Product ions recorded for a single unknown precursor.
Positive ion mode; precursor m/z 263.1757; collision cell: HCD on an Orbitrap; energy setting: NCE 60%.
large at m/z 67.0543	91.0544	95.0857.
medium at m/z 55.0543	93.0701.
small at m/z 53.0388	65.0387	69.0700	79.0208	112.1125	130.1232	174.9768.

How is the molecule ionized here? [M+H]+
Q: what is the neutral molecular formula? C15H22N2O2
Proposed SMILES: O=C(NCc1ccccc1)NC1CCCCC1CO
